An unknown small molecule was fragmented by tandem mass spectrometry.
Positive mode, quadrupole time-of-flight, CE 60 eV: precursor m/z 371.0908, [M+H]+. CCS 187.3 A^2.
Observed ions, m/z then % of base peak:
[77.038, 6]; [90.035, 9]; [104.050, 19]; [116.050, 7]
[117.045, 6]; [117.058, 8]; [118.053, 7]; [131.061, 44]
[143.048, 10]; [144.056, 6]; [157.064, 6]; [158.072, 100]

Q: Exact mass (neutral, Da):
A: 370.0833
Q: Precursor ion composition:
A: C18H16ClN4O3+
Q: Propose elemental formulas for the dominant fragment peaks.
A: 116.050 C8H6N+, 104.050 C7H6N+, 90.035 C6H4N+
Q: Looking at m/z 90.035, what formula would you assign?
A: C6H4N+
Q: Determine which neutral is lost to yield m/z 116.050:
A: C10H10ClN3O3
Q: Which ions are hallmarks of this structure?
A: 77.038 = phenyl
Q: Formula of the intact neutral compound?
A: C18H15ClN4O3
Q: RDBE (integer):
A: 13
Q: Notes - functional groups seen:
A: ester; amide; methoxy; benzene ring; pyridine; pyrazole; aryl chloride
Q: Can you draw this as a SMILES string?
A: c1cc(C(=O)OC)c(Cl)cc1NC(=O)c1cncc(-c2cnn(C)c2)c1
